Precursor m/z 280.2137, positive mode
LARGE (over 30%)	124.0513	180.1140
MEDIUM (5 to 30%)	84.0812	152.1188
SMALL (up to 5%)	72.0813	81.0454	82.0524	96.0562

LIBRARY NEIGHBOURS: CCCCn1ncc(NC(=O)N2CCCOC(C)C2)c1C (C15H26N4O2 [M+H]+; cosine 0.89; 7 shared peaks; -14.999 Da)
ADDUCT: [M+H]+
NEUTRAL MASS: 279.2059
CANDIDATE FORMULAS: C14H25N5O (+1.8 ppm), C11H26FN5O2 (-2.3 ppm), C12H30N3O2P (-4.1 ppm); 5 CHNOPSFCl formulas within 10 ppm
FORMULA: C14H25N5O
FRAGMENTS: 180.1140 C9H14N3O+; 152.1188 C8H14N3+; 124.0513 C5H6N3O+; 84.0812 C5H10N+; 81.0454 C4H5N2+
SMILES: CCCCn1ncc(NC(=O)N2CC(N(C)C)C2)c1C
INSTRUMENT: Bruker timsTOF Pro 2
COLLISION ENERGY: 40 eV
CCS: 177.4
